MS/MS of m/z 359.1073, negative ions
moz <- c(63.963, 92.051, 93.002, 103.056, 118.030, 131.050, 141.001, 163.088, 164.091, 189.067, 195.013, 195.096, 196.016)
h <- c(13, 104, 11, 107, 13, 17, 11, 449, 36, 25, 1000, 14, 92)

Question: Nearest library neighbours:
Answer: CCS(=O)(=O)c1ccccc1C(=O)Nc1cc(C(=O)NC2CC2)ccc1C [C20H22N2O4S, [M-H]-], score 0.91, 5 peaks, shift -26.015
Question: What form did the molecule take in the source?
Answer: [M-H]-
Question: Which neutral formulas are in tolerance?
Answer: C9H22FN6O4PS (+0.2 ppm), C18H20N2O4S (+0.6 ppm), C18H17F5O2 (-0.8 ppm); 105 CHNOPSFCl formulas within 10 ppm
Question: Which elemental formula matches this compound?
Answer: C18H20N2O4S
Question: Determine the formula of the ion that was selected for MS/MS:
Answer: C18H19N2O4S-
Question: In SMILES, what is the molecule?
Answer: CCNC(=O)c1cccc(NC(=O)c2ccccc2S(=O)(=O)CC)c1
Question: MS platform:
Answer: Bruker timsTOF Pro 2
Question: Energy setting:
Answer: stepped 20/40/60 eV
Question: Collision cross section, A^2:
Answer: 188.1
